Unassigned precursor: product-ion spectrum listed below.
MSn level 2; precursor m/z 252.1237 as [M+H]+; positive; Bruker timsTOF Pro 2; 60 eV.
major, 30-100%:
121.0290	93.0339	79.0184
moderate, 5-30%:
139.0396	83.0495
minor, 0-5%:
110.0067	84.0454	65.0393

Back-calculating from [M+H]+, 252.1237 - 1.0073 yields a neutral mass of 251.1164 Da.
My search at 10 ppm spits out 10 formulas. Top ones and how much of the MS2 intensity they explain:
C10H18FNO5 -1.9 ppm, 63%
C13H17NO4 +2.7 ppm, 99%
C14H13N5 -2.7 ppm, 40%
C11H14FN5O -7.2 ppm, 99%
Tie-break: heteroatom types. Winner C13H17NO4 (+2.7 ppm, RDBE 6); runner-up C11H14FN5O needs more element kinds.
Working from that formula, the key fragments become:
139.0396 C7H7O3+, loss of C6H11NO
121.0290 C7H5O2+, loss of C6H13NO2
93.0339 C6H5O+, loss of C7H13NO3
83.0495 C5H7O+, loss of C8H11NO3
79.0184 C5H3O+, loss of C8H15NO3
Annotation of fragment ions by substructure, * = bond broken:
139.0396 *Cc1cc(C(=O)O)c(C)o1
121.0290 *Cc1cc(C(*)=O)c(C)o1
93.0339 *Cc1cc(*)c(C)o1
83.0495 *C(=O)C1CC1C
Annotated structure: 2-methyl-5-{[N-methyl-1-(2-methylcyclopropyl)formamido]methyl}furan-3-carboxylic acid (C13H17NO4), Cc1oc(CN(C)C(=O)C2CC2C)cc1C(=O)O
